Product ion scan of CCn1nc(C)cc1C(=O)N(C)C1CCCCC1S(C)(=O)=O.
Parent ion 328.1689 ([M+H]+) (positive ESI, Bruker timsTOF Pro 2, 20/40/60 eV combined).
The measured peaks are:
#M/Z	Int. (%)	ion
81.070	5	C6H9+
82.052	3	C4H6N2+
95.061	7	C5H7N2+
96.068	3	C5H8N2+
109.040	42	C5H5N2O+
112.113	6	C7H14N+
123.092	3
124.087	4	C6H10N3+
124.100	4
137.071	27	C7H9N2O+
137.108	6
140.082	5	C6H10N3O+
152.082	11	C7H10N3O+
163.124	3
177.139	6
191.155	4
192.106	9	C8H18NO2S+
206.166	5	C12H20N3+
220.145	10	C12H18N3O+
328.170	100	C15H26N3O3S+
CCS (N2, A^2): 175.7
